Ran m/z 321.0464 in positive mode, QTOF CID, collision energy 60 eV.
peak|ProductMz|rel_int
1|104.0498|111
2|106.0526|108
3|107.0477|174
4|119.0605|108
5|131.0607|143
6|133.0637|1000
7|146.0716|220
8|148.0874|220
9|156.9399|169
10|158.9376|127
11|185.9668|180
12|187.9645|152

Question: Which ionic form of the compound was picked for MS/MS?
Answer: [M+H]+
Question: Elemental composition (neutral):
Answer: C12H13BrN6
Question: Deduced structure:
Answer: Nc1ccc(C2CCCN2c2ncc(Br)cn2)nn1
Question: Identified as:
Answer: 6-[1-(5-bromopyrimidin-2-yl)pyrrolidin-2-yl]pyridazin-3-amine
